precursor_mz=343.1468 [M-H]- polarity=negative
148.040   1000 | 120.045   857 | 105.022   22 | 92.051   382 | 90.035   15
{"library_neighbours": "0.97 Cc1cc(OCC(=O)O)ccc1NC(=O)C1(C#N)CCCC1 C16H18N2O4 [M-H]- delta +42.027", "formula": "C19H21FN2O3", "smiles": "CC(=O)NC(C)C(=O)Nc1ccc(OCc2cccc(F)c2)cc1C", "instrument": "Bruker timsTOF Pro 2", "collision_energy": "60 eV", "ccs": "194.2"}
